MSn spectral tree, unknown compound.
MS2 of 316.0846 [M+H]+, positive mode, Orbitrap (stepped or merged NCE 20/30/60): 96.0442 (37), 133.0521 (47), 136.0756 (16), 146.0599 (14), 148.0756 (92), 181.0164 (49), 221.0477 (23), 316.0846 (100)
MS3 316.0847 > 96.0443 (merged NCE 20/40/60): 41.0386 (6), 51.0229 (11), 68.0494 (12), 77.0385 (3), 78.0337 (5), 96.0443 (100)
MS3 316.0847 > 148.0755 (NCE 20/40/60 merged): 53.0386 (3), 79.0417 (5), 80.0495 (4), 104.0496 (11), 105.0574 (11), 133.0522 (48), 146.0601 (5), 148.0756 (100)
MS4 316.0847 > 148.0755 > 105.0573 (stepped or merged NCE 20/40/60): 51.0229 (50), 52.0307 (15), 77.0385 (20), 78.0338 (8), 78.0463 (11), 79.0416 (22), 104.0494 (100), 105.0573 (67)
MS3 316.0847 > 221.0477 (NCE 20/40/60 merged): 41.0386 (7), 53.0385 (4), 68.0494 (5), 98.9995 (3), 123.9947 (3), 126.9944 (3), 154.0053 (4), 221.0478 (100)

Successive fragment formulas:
C16H15ClN3O2+ -(C11H9ClN2O)-> C5H6NO+
C16H15ClN3O2+ -(C7H5ClN2O)-> C9H10NO+ -(C2H3O)-> C7H7N+
C16H15ClN3O2+ -(C5H5NO)-> C11H10ClN2O+
Formula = C16H14ClN3O2
Smiles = Clc1ccc2oc(N3CC(COc4cccnc4)C3)nc2c1
